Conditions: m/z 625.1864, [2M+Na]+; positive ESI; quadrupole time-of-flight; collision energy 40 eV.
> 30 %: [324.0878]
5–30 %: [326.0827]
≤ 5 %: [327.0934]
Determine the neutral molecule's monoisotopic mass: 301.0982. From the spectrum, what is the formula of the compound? C16H16ClN3O. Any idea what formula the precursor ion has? C32H32Cl2N6NaO2+. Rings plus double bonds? 10.
